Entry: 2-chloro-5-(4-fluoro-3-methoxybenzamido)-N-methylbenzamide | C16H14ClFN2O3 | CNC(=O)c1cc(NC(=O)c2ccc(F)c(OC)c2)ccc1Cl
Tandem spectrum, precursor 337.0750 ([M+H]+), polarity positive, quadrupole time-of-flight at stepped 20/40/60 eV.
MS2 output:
77.040  5.1
95.030  9.5 = C6H4F+
97.046  2.2 = C6H6F+
110.017  6.0
125.041  17.4 = C7H6FO+
153.036  56.0 = C8H6FO2+
263.015  3.6
306.033  100.0 = C15H10ClFNO3+
337.076  31.4 = C16H15ClFN2O3+
Ion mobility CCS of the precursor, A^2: 180.9
